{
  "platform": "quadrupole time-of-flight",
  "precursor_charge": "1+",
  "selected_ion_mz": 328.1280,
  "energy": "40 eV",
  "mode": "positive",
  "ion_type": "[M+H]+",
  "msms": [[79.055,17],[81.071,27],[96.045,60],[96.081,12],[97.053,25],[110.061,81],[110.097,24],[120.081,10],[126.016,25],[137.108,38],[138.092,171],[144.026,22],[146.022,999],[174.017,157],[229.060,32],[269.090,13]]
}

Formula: C15H16F3N3O2
Smiles: CN1CC2C(CCCN2C(=O)c2ncccc2C(F)(F)F)C1=O
